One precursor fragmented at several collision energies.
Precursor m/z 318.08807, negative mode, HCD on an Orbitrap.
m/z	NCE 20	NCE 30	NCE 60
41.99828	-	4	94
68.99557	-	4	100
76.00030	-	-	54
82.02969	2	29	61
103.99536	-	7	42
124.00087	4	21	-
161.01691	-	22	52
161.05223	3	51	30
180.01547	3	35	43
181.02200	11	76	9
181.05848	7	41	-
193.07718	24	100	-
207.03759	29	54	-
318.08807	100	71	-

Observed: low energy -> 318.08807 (C13H12F4N3O2-) base peak; high energy -> 68.99557 (CF3-) base peak.
Precursor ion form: [M-H]-
Assign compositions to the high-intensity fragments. 180.01547 C5H3F3N2O2-, 161.01691 C5H3F2N2O2-, 124.00087 C3HF3NO-, 103.99536 C3F2NO-, 82.02969 C4H4NO-, 76.00030 C2F2N-, 68.99557 CF3-, 41.99828 CNO-
Give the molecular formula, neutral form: C13H13F4N3O2
Annotated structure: O=C(CN1CCN(c2ccc(F)cc2)C1=O)NCC(F)(F)F
